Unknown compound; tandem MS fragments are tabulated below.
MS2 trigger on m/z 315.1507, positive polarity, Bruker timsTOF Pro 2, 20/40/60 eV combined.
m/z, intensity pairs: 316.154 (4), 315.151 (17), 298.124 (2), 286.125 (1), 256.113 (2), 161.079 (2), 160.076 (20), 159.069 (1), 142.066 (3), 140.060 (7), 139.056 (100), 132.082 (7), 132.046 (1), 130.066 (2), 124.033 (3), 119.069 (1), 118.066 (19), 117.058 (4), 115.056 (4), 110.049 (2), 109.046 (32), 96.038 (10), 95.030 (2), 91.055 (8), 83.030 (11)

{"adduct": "[M+H]+", "neutral_mass": "314.1431", "precursor_ion": "C18H20FN2O2+", "fragments": "139.056 C8H8FO+, 109.046 C7H6F+, 96.038 C6H5F+, 83.030 C5H4F+", "diagnostic_ions": "109.046 = fluorobenzyl", "formula": "C18H19FN2O2", "rdbe": "10", "groups": "lactam; methoxy; secondary amine; benzene ring; aryl fluoride", "smiles": "COc1ccc(F)c(CNCC2CC(=O)Nc3ccccc32)c1"}
